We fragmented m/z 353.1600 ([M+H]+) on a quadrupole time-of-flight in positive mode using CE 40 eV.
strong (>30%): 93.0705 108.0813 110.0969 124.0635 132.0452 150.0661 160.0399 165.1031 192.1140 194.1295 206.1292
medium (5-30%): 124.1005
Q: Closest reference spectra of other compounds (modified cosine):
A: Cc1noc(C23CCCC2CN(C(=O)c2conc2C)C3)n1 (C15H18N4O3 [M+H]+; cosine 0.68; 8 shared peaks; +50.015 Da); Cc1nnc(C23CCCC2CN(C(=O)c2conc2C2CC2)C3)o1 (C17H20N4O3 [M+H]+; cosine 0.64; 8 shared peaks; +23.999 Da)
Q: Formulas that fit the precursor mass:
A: C12H17FN10O2 (+2.1 ppm), C19H20N4O3 (-2.3 ppm), C11H25ClN8OS (-9.5 ppm); 60 CHNOPSFCl formulas within 10 ppm
Q: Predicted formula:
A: C19H20N4O3
Q: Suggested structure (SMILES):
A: Cc1noc(C23CCCC2CN(C(=O)COc2ccccc2C#N)C3)n1
Q: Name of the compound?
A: 2-{2-[(3aR,6aR)-3a-(3-methyl-1,2,4-oxadiazol-5-yl)-octahydrocyclopenta[c]pyrrol-2-yl]-2-oxoethoxy}benzonitrile
